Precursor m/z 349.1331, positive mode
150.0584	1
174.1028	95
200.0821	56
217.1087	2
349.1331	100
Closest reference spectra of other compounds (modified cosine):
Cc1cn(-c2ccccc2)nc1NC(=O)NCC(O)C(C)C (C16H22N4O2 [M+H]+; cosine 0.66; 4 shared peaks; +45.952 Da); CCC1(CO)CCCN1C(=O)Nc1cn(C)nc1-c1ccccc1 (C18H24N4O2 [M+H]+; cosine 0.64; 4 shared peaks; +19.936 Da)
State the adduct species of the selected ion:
[M+H]+
Molecular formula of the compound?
C16H20N4O3S
What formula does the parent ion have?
C16H21N4O3S+
Note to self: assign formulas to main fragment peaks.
200.0821 C11H10N3O+; 174.1028 C10H12N3+
2D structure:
Cc1cc(NC(=O)NC2(C)CCS(=O)(=O)C2)nn1-c1ccccc1
Which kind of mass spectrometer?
Orbitrap ID-X
Energy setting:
NCE 15
